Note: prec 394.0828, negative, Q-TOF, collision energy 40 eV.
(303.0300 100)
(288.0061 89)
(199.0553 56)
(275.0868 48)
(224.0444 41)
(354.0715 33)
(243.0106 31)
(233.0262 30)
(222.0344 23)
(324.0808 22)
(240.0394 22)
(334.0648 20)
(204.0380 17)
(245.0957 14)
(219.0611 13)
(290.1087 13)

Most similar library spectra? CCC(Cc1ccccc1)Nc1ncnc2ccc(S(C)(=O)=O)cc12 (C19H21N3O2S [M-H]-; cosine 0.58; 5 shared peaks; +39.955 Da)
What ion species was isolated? [M-H]-
Formula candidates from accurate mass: C10H12F3N9O5 (-3.2 ppm), C18H16F3N3O2S (-3.7 ppm), C13H22ClF4N3S2 (+5.3 ppm), C16H13ClF3N7 (+7.0 ppm), C9H17ClF3N7O5 (-7.9 ppm); 173 CHNOPSFCl formulas within 10 ppm
Formula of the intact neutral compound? C18H16F3N3O2S
Elemental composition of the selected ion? C18H15F3N3O2S-
Annotate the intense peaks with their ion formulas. 354.0715 C18H13FN3O2S-; 324.0808 C17H14N3O2S-; 288.0061 C10H5F3N3O2S-; 224.0444 C10H5F3N3-; 222.0344 C9H8N3O2S-
Report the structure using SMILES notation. CS(=O)(=O)c1ccc2ncnc(NC(Cc3ccccc3)C(F)(F)F)c2c1
